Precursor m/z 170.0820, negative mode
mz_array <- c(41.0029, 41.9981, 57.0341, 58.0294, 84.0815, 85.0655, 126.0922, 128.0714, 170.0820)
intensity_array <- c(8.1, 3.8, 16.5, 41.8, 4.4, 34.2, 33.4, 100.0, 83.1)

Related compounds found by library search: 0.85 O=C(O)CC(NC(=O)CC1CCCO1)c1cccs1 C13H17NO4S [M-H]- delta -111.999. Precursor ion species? [M-H]-. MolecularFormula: C8H13NO3. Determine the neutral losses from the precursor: C2H2O (ketene) to 128.0714, CO2 (carbon dioxide) to 126.0922. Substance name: 2-cyclopropyl-2-acetamidopropanoic acid. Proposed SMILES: CC(=O)NC(C)(C(=O)O)C1CC1. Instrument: Orbitrap ID-X. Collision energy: NCE 20%.
